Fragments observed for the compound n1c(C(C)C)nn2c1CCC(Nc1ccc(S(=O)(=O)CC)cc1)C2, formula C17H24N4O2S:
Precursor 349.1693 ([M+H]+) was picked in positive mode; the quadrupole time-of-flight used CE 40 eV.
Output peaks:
high: 164.119. mid: 97.076, 122.071, 126.103, 130.066, 138.103, 152.118, 198.059, 224.075, 241.145, 255.161, 256.168, 303.128, 349.170. low: 68.050, 95.061, 125.095, 132.081, 148.087, 149.096.
Collision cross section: 180.2
